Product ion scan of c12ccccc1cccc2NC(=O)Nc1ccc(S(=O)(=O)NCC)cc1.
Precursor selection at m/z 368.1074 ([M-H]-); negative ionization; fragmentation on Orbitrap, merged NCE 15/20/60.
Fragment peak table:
short (≤ 5 %): 63.9619 [O2S-], 64.9697 [HO2S-], 91.0423 [C6H5N-], 161.0712. medium (5–30 %): 92.0499 [C6H6N-], 107.0040 [C2H5NO2S-], 107.0370, 121.9911, 142.0654, 155.0039 [C6H5NO2S-], 225.0330 [C9H9N2O3S-]. tall (> 30 %): 199.0536 [C8H11N2O2S-].
